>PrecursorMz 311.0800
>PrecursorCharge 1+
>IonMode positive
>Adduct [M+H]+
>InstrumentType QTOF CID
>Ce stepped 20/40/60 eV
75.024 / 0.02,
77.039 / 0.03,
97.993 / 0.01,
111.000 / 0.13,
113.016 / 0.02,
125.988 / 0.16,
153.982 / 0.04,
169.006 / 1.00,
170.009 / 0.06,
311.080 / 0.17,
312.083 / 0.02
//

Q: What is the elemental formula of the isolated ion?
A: C14H16ClN2O4+
Q: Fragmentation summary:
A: 169.006 C8H6ClO2+; 153.982 C7H3ClO2+; 125.988 C6H3ClO+; 111.000 C6H4Cl+
Q: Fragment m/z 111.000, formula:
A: C6H4Cl+
Q: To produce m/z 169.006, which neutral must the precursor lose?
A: C6H10N2O2
Q: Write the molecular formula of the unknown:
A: C14H15ClN2O4
Q: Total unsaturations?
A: 8
Q: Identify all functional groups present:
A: amide; methoxy; carbamate; benzene ring; aryl chloride
Q: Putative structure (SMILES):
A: COc1cc(Cl)ccc1C(=O)N1CC2(CN(C)C(=O)O2)C1
